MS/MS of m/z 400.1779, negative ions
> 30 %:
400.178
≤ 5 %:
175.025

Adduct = [M-H]-
Neutral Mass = 401.1852
Formula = C23H23N5O2
Groups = amide, benzene ring, pyrazole, pyrimidine
Smiles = O=C(Cn1ncc2c(=O)[nH]cnc21)NC(CCCc1ccccc1)c1ccccc1
Instrument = Orbitrap ID-X
Collision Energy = 20% (normalized)
